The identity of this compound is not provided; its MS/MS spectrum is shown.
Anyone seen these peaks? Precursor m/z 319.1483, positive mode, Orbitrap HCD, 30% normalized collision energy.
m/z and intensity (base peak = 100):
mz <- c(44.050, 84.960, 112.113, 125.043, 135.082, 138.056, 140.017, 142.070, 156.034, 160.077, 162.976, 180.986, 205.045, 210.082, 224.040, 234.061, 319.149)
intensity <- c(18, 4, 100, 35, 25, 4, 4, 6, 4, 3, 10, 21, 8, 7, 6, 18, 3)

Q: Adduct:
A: [M+H]+
Q: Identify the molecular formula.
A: C17H22N2O2S
Q: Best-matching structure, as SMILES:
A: COc1ccc(CCNC(=O)NC(C)Cc2cccs2)cc1
